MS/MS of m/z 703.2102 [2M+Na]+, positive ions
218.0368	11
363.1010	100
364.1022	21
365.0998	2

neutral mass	340.1106
formula	C16H16N6OS
fragments	363.1010 C16H16N6NaOS+, 218.0368 C8H9N3NaOS+
smiles	Cn1cc(N2CCC(Sc3ncn(-c4ccccc4)n3)C2=O)cn1
instrument	Bruker timsTOF Pro 2
collision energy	stepped 20/40/60 eV
ccs	259.2
